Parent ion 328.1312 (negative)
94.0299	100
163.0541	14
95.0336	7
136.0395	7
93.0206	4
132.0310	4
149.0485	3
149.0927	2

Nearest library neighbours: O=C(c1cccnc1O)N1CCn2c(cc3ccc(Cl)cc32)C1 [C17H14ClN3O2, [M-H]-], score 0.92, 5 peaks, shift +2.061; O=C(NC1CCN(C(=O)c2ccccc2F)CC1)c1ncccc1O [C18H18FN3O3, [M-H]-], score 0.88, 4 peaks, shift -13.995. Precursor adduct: [M-H]-. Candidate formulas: C14H26ClF2NOS (-2.1 ppm), C17H19N3O4 (+2.8 ppm), C12H28ClN3OS2 (+6.8 ppm), C13H21FN5O2P (-9.8 ppm); 47 CHNOPSFCl formulas within 10 ppm. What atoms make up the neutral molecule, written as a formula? C17H19N3O4. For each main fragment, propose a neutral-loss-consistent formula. 136.0395 C7H6NO2-, 94.0299 C5H4NO-. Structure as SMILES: Cc1cc(C(=O)N2CCN(C(=O)c3ncccc3O)CC2)c(C)o1. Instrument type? Bruker timsTOF Pro 2. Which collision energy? 60 eV. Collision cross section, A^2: 185.2.
